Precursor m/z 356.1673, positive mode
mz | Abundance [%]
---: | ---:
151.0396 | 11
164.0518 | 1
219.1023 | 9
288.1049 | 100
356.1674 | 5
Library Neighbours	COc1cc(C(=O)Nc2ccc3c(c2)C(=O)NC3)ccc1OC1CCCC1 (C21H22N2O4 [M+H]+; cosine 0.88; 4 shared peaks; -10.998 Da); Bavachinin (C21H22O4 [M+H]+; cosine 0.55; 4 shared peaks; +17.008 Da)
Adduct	[M+H]+
Formula	C18H23F2NO4
Fragments	288.1049 C13H16F2NO4+
Rdbe	7
Smiles	COc1ccc(C(=O)N2CCOC(C(F)F)C2)c(OC2CCCC2)c1
Name	4-[2-(cyclopentyloxy)-4-methoxybenzoyl]-2-(difluoromethyl)morpholine
Instrument	Bruker timsTOF Pro 2
Collision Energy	20 eV
Ccs	180.9
